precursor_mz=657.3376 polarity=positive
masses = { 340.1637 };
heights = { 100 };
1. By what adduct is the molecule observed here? [2M+Na]+
2. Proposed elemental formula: C17H23N3O3
3. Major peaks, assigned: 340.1637 C17H23N3NaO3+
4. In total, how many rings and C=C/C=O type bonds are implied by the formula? 8
5. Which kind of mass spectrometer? Bruker timsTOF Pro 2
6. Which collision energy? stepped 20/40/60 eV
7. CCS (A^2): 254.7
